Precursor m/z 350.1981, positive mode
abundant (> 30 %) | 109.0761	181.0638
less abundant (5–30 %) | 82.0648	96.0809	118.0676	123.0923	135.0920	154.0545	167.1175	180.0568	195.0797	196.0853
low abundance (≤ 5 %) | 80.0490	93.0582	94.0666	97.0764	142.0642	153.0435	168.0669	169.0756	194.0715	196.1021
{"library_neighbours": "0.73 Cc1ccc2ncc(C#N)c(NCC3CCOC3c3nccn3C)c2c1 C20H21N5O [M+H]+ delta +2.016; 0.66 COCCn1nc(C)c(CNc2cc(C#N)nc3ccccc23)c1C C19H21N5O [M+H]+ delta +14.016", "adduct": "[M+H]+", "formula": "C20H23N5O", "precursor_ion": "C20H24N5O+", "rdbe": "12", "smiles": "COCCn1nc(C)c(CNc2c(C#N)cnc3c(C)cccc23)c1C", "instrument": "Bruker timsTOF Pro 2", "collision_energy": "60 eV", "ccs": "181.5"}
